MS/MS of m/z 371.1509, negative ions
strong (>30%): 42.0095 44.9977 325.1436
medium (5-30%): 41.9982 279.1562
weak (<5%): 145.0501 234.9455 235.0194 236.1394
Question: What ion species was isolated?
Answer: [M+HCOO]-
Question: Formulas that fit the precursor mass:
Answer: C13H22N6O2S (+0.6 ppm), C17H23FO5 (-0.8 ppm), C11H24FN4O4P (+2.4 ppm), C18H19FN4O (-4.9 ppm); 23 CHNOPSFCl formulas within 5 ppm
Question: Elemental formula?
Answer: C13H22N6O2S
Question: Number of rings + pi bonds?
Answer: 6
Question: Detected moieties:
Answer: amide, urea, thioether
Question: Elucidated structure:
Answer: [N-]=[N+]=NCCCNC(=O)CCCCC1SCC2NC(=O)NC21
Question: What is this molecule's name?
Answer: N-(3-Azidopropyl)biotinamide
Question: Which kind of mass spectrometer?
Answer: Orbitrap ID-X, MSn scans merged into one pseudo-MS2
Question: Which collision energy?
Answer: merged NCE 15/20/40/60
